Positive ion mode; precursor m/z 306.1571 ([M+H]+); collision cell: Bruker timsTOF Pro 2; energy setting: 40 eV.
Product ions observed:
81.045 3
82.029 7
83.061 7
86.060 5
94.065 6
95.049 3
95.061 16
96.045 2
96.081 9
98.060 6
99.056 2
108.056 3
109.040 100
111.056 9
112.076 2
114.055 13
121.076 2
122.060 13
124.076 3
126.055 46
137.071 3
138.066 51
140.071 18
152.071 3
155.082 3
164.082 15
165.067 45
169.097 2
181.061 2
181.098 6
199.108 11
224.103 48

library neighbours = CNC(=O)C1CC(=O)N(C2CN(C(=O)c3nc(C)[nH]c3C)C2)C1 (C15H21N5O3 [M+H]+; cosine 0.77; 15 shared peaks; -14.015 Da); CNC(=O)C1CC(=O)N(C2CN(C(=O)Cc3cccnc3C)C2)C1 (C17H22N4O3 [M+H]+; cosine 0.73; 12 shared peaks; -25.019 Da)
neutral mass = 305.1488
formula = C14H19N5O3
fragments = 224.103 C10H14N3O3+, 138.066 C6H8N3O+, 109.040 C5H5N2O+
groups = amide, lactam, pyrazole
smiles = O=C(NC)C1CC(=O)N(C2CN(C(=O)c3ccnn3C)C2)C1
